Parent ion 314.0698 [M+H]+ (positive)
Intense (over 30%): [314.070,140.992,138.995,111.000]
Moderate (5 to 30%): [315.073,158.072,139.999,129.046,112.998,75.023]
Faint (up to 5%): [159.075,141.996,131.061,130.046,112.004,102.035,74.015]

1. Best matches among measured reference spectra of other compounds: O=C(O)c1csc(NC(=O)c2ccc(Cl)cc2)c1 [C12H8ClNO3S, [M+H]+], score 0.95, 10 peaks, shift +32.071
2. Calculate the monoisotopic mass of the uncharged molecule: 313.0618
3. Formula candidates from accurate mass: C10H16FNO7S (-2.0 ppm), C16H12ClN3O2 (+2.3 ppm), C8H10F3N5O5 (-2.8 ppm), C9H14F3N5S2 (-5.6 ppm), C7H15ClF3N3O5 (-8.7 ppm); 63 CHNOPSFCl formulas within 10 ppm
4. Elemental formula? C16H12ClN3O2
5. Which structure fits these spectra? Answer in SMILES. Nc1nc(COC(=O)c2ccccc2Cl)nc2ccccc12
6. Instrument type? Bruker timsTOF Pro 2
7. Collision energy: 20/40/60 eV combined
8. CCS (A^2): 167.8
